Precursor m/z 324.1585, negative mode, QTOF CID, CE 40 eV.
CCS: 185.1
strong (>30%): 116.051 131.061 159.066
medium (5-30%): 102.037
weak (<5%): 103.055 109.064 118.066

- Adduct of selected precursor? [M-H]-
- Deduce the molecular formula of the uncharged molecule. C16H19N7O
- Structure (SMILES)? Cc1ccccc1-c1nnn(CC(=O)Nc2c(C)nn(C)c2C)n1
- What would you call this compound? 2-[5-(2-methylphenyl)-2H-1,2,3,4-tetrazol-2-yl]-N-(1,3,5-trimethyl-1H-pyrazol-4-yl)acetamide
